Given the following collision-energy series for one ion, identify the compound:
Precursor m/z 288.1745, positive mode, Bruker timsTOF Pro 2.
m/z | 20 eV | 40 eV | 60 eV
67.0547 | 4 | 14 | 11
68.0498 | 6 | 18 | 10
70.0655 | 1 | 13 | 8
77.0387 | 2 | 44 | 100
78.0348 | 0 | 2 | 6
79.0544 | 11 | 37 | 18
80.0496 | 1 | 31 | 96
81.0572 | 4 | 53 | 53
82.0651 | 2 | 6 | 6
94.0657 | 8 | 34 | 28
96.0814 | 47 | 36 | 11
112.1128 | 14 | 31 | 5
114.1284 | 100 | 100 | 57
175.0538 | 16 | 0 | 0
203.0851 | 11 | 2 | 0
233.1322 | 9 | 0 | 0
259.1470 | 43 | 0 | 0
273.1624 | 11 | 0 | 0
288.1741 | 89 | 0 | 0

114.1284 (C7H16N+) rules the low-energy spectrum, and 77.0387 (C6H5+) rules the high-energy one.
Precursor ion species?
[M+H]+
Fragmentation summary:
273.1624 C13H25N2O2S+, 259.1470 C12H23N2O2S+, 203.0851 C8H15N2O2S+, 175.0538 C6H11N2O2S+, 114.1284 C7H16N+, 112.1128 C7H14N+, 96.0814 C6H10N+, 94.0657 C6H8N+
Molecular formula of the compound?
C13H25N3O2S
What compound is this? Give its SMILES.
CCC1CCN(S(=O)(=O)NC2CC3(C2)CC3N)CC1
